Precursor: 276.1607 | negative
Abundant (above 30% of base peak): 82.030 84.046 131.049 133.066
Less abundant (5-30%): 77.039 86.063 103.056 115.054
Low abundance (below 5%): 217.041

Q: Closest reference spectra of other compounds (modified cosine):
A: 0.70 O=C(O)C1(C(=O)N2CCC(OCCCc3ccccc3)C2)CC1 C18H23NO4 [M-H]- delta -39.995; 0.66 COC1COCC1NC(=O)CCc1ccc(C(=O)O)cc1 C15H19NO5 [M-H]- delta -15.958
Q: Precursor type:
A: [M-H]-
Q: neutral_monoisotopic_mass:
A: 277.1678
Q: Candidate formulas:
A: C16H23NO3 (+0.7 ppm), C9H23N7OS (-1.8 ppm), C14H20FN5 (-8.3 ppm); 9 CHNOPSFCl formulas within 10 ppm
Q: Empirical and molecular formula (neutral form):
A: C16H23NO3
Q: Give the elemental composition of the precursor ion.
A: C16H22NO3-
Q: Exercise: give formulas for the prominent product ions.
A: 133.066 C9H9O-; 103.056 C8H7-; 86.063 C4H8NO-; 84.046 C4H6NO-; 82.030 C4H4NO-; 77.039 C6H5-
Q: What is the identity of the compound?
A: 3-[3-(3-phenylpropoxy)pyrrolidin-1-yl]propanoic acid
Q: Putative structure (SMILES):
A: O=C(O)CCN1CCC(OCCCc2ccccc2)C1
Q: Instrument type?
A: Bruker timsTOF Pro 2
Q: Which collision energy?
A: 60 eV
Q: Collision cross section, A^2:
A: 169.7
